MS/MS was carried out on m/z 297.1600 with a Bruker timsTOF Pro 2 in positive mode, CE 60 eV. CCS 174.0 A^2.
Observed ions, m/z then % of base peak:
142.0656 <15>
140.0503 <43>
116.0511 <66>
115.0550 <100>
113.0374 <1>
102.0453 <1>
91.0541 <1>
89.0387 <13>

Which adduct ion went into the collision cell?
[M+H]+
Fragment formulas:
140.0503 C10H6N+, 116.0511 C8H6N+, 115.0550 C9H7+
Neutral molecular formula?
C18H20N2O2
Please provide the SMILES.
N#Cc1ccc(C2(C(=O)N3CCOC(C4CC4)C3)CC2)cc1
Best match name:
4-[1-(2-cyclopropylmorpholine-4-carbonyl)cyclopropyl]benzonitrile
